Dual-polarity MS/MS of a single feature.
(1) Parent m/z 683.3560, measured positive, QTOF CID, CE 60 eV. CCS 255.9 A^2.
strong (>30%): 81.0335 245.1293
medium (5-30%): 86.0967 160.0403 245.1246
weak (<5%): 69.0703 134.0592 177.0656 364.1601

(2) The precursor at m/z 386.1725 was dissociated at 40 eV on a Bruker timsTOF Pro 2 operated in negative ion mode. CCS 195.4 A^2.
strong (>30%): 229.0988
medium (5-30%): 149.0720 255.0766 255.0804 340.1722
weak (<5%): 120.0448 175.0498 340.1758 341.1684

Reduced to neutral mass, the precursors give 341.1744 from 683.3560 as [2M+H]+; 341.1743 from 386.1725 as [M+HCOO]-.
Molecular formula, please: C19H23N3O3. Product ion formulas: from the [2M+H]+ precursor, 245.1293 C14H17N2O2+; 160.0403 C9H6NO2+; 86.0967 C5H12N+; 81.0335 C5H5O+; 69.0703 C5H9+. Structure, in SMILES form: O=C(NCc1cccc(C(=O)NCc2ccco2)c1)NCC1CCC1. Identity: 3-({[(cyclobutylmethyl)carbamoyl]amino}methyl)-N-[(furan-2-yl)methyl]benzamide.
